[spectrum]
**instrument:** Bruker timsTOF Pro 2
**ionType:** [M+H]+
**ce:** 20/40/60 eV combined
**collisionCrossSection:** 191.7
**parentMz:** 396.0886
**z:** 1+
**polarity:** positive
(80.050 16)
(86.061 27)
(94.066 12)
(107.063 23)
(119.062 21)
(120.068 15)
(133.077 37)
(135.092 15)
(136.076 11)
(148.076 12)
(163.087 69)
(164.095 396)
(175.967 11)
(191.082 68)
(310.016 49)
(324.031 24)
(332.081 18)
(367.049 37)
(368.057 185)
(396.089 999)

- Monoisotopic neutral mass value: 395.0803
- Write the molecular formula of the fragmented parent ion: C18H20Cl2N3O3+
- Note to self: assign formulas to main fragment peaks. 368.057 C16H16Cl2N3O3+, 367.049 C16H15Cl2N3O3+, 310.016 C13H10Cl2N3O2+, 191.082 C10H11N2O2+, 163.087 C9H11N2O+
- Top-ranked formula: C18H19Cl2N3O3
- What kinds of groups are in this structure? amide, aniline nitrogen, benzene ring, pyridine, morpholine, aryl chloride
- Assigned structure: CCOc1c(Cl)cc(NC(=O)c2cncc(N3CCOCC3)c2)cc1Cl
